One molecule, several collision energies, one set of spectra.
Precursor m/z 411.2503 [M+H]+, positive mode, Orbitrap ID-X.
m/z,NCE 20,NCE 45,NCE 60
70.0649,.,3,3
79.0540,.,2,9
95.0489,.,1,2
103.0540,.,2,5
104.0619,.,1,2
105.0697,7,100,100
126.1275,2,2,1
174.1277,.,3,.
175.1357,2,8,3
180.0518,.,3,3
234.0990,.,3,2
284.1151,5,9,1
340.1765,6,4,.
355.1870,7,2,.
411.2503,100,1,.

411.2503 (C22H31N6O2+) dominates at low energy and 105.0697 (C8H9+) at high energy.
{"fragments": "105.0697 C8H9+", "formula": "C22H30N6O2", "class": "Organoheterocyclic compounds > Pteridines and derivatives", "name": "Vesatolimod", "smiles": "C1CCCN1Cc1cccc(CN2CC(=O)Nc3c(N)nc(OCCCC)nc32)c1"}
